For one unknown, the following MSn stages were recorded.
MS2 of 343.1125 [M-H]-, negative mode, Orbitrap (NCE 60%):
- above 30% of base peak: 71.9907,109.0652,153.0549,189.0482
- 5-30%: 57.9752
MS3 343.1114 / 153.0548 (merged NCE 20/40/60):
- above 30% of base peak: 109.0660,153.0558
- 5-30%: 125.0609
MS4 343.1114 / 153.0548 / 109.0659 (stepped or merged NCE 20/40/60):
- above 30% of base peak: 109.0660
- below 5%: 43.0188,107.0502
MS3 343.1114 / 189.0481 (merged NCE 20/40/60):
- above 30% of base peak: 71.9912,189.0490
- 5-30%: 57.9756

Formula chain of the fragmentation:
C18H19N2O3S-, minus C10H10N2S gives C8H9O3-, minus CO2 gives C7H9O-
C18H19N2O3S-, minus C8H10O3 gives C10H9N2S-
{"formula": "C18H20N2O3S", "smiles": "Cc1ccc(-c2csc(NC(=O)C3CCCCC3C(=O)O)n2)cc1"}
